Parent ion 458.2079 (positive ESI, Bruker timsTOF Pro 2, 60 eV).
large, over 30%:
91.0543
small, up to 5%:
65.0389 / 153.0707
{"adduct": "[M+H]+", "formula": "C27H27N3O4", "precursor_ion": "C27H28N3O4+", "smiles": "COc1cc(C(=O)N2CCC(n3c(=O)[nH]c4ccccc43)CC2)ccc1OCc1ccccc1", "name": "1-{1-[4-(benzyloxy)-3-methoxybenzoyl]piperidin-4-yl}-2,3-dihydro-1H-1,3-benzodiazol-2-one"}
